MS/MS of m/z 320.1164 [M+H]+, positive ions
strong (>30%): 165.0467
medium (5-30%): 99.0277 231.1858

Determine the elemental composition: C16H18ClN3O2
How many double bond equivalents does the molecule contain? 9
Proposed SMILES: Cn1cc(NC(=O)C2(c3cccc(Cl)c3)CCOCC2)cn1
Which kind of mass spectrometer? Bruker timsTOF Pro 2
CE: stepped 20/40 eV
CCS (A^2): 206.8
